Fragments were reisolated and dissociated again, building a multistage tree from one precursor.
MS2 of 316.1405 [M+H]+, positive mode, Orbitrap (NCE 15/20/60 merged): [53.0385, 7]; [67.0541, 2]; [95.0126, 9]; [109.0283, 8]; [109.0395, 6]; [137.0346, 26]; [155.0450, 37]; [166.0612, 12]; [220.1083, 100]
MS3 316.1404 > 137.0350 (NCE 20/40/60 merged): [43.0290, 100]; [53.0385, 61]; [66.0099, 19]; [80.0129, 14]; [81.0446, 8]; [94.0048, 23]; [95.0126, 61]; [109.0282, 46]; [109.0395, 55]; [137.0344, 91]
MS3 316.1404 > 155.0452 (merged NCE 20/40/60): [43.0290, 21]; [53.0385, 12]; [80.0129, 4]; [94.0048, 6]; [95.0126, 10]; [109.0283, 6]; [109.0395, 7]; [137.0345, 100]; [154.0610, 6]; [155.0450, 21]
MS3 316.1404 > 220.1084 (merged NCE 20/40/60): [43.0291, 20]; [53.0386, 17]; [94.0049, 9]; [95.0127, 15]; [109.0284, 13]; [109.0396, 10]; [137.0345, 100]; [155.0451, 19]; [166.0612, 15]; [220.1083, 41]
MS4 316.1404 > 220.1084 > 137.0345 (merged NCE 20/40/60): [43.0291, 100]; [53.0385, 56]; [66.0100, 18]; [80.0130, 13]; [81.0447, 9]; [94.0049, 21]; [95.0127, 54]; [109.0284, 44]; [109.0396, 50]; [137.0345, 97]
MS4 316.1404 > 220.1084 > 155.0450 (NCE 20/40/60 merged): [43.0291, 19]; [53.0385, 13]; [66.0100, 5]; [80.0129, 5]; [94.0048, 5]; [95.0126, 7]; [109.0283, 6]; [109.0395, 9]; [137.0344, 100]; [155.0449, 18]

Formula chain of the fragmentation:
C15H18N5O3+ -(C9H13N3O)-> C6H5N2O2+
C15H18N5O3+ -(C4H4N2O)-> C11H14N3O2+ -(C5H9N)-> C6H5N2O2+
Formula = C15H17N5O3
Smiles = n1c(C(=O)N2CCCC(Oc3cccnn3)C2)ccc(=O)n1C
